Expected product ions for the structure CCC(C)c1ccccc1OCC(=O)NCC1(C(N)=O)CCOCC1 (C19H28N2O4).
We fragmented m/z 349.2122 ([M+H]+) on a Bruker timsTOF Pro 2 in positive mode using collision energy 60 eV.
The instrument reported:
tall (> 30 %): [77.0390 [C6H5+] 79.0545 [C6H7+] 91.0549 [C7H7+] 97.0654 [C6H9O+] 121.0653 [C8H9O+]]
medium (5–30 %): [69.0708 [C5H9+] 93.0705 [C7H9+] 96.0436 [C5H6NO+] 96.0818 [C6H10N+] 105.0685 [C8H9+] 107.0494 [C7H7O+] 135.0827 [C9H11O+]]
short (≤ 5 %): [65.0383 [C5H5+] 81.0553 94.0662 [C6H8N+] 133.0647 [C9H9O+]]
